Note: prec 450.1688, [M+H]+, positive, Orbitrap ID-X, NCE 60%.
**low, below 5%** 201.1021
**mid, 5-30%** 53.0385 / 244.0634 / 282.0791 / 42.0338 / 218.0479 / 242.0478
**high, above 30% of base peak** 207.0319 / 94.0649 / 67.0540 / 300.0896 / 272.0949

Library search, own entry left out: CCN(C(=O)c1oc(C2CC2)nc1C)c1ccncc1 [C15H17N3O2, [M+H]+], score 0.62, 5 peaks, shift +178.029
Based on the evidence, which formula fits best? C24H24ClN5O2
Precursor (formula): C24H25ClN5O2+
Give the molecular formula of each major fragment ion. 300.0896 C16H15ClN3O+; 94.0649 C6H8N+; 67.0540 C5H7+
Substructures: amide; benzene ring; piperidine; aryl chloride
Annotation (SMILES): CC(=O)Nc1ccc(NC(=O)C2CCCN(c3ccc(-c4ccc(Cl)cc4)nn3)C2)cc1
